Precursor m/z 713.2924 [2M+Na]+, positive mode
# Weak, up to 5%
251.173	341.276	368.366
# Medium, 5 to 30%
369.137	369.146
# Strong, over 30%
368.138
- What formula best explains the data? C18H23N3O2S
- Instrument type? Bruker timsTOF Pro 2
- Collision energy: 40 eV
- CCS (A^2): 256.9
